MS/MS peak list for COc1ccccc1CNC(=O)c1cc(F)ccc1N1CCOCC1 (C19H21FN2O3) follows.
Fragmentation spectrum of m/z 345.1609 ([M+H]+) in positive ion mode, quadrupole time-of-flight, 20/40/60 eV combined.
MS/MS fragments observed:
<peaks>
m=91.0546 i=59
m=95.0297 i=9
m=109.0454 i=10
m=115.0545 i=9
m=121.0654 i=85
m=123.0245 i=18
m=133.0456 i=7
m=135.0485 i=22
m=150.0719 i=18
m=161.0640 i=7
m=162.0719 i=44
m=164.0512 i=14
m=178.0668 i=36
m=190.0668 i=8
m=208.0774 i=58
m=345.1616 i=100
</peaks>
CCS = 180.7
